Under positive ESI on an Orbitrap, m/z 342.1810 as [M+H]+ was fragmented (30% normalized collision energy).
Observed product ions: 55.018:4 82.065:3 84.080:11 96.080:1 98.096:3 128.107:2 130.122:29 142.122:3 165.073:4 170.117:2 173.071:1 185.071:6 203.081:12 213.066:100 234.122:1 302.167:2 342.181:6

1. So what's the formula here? C19H23N3O3
2. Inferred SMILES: CCOC1CCCN(C(=O)Cn2cnc(-c3ccccc3)cc2=O)C1
